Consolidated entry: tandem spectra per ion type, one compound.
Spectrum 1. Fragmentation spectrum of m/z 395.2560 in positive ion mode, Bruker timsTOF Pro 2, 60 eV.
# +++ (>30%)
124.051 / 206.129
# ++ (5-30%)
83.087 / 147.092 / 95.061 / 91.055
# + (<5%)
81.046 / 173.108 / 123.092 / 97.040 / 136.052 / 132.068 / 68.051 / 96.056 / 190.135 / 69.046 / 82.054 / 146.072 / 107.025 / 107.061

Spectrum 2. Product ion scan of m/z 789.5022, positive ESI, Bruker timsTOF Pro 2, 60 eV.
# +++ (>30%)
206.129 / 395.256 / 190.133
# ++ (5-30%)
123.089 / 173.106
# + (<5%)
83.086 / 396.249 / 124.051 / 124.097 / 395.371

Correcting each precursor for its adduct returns 394.2487 from 395.2560 as [M+H]+, 394.2475 from 789.5022 as [2M+H]+.
{"formula": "C22H30N6O", "fragments": "from the [2M+H]+ precursor, 395.256 C22H31N6O+, 206.129 C11H16N3O+, 190.133 C11H16N3+, 173.106 C11H13N2+, 83.086 C6H11+", "smiles": "Cn1cc(NC(=O)N2C3C=C(c4ccnn4C)CC2CC3)c(C2CCCCC2)n1"}
